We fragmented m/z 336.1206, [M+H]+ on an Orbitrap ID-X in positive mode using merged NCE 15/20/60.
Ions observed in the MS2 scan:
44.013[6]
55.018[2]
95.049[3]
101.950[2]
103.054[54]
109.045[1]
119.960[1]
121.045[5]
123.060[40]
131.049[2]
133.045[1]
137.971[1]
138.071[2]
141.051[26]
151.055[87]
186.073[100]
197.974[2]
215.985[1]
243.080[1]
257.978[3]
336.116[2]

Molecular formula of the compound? C18H16F3NO2
Enter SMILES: CC(C(=O)NC1CCOc2c(F)cccc21)c1c(F)cccc1F
